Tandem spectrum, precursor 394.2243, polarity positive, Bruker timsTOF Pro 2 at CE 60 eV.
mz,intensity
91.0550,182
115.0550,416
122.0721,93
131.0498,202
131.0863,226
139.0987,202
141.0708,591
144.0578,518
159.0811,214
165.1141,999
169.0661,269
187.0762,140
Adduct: [M+H]+
Neutral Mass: 393.2165
Fragments: 165.1141 C8H13N4+, 144.0578 C8H6N3+, 141.0708 C11H9+
Formula: C22H27N5O2
Rdbe: 12
Smiles: CN(C)c1nccc(N2CCN(C(=O)C3CC34CCOc3ccccc34)CC2)n1
